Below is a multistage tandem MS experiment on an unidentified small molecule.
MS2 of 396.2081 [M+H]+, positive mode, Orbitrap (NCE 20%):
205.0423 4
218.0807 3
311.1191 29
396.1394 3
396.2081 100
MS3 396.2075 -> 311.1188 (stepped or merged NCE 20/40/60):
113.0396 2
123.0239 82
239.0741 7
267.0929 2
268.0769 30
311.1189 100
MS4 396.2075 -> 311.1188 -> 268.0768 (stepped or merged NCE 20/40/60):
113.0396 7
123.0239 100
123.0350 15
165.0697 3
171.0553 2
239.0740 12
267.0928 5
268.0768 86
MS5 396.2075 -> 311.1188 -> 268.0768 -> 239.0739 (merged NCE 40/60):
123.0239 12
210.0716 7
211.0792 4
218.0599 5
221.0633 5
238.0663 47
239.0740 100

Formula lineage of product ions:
C23H27FN3O2+ -(C5H11N)-> C18H16FN2O2+ -(C2H5N)-> C16H11FNO2+ -(CHO)-> C15H10FNO+
What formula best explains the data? C23H26FN3O2. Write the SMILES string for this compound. O=C(NCCN1CCCCC1)c1ccc2c(c1)N(C(=O)c1ccc(F)cc1)CC2.
